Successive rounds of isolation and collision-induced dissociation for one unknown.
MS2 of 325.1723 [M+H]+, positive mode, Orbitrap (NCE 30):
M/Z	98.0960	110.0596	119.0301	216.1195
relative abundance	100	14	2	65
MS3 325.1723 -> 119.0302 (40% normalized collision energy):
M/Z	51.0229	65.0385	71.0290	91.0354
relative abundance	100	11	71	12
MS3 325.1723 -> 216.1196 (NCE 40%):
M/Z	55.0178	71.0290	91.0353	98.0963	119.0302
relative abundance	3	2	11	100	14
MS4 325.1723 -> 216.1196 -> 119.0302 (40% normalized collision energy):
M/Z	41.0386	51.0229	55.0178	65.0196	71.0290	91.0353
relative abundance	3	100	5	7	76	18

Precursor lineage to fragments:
C17H23F2N2O2+ -(C12H18N2O)-> C5H5F2O+
C17H23F2N2O2+ -(C6H7NO)-> C11H16F2NO+ -(C6H11N)-> C5H5F2O+
Q: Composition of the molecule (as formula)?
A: C17H22F2N2O2
Q: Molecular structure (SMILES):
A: Cc1cnccc1OCC1CCN(C(=O)C2CC(F)(F)C2)CC1
